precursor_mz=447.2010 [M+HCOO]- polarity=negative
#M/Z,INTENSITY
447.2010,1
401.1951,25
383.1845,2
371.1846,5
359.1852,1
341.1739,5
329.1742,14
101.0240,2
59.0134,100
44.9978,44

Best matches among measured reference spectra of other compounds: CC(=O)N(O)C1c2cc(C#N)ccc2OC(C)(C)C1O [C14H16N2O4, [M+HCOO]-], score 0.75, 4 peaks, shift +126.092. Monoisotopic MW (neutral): 402.2042. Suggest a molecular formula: C23H30O6. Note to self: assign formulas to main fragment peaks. 401.1951 C23H29O6-, 341.1739 C21H25O4-, 329.1742 C20H25O4-, 59.0134 C2H3O2-, 44.9978 CHO2-. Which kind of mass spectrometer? Orbitrap ID-X. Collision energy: NCE 20%.
